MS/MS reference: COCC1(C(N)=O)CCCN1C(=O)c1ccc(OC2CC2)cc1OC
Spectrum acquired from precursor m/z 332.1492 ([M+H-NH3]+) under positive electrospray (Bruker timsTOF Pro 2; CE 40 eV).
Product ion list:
+++, >30% at m/z 151.039 191.071.
++, 5-30% at m/z 103.054 105.070 121.065 131.049 135.081 149.060 163.076.
+, <5% at m/z 91.054 107.049 176.047.
